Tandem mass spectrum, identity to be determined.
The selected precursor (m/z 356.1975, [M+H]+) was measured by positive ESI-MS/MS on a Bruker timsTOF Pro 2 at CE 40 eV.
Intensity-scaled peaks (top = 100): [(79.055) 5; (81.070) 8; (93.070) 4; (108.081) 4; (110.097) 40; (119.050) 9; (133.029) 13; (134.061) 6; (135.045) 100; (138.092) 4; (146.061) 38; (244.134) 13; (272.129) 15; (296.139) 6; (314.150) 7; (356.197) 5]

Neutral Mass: 355.1896
Precursor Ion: C20H26N3O3+
Fragments: 314.150 C17H20N3O3+; 244.134 C15H18NO2+; 146.061 C9H8NO+; 135.045 C8H7O2+; 133.029 C8H5O2+; 119.050 C8H7O+; 110.097 C7H12N+; 81.070 C6H9+
Neutral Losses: C3H6 (propene) to 314.150
Formula: C20H25N3O3
Rdbe: 10
Groups: carboxylic acid, tertiary amine, benzene ring, pyrrolidine
Smiles: c1ccc(C(=O)O)c(CN2CC3CCCC3(c3nc(C(C)C)no3)C2)c1
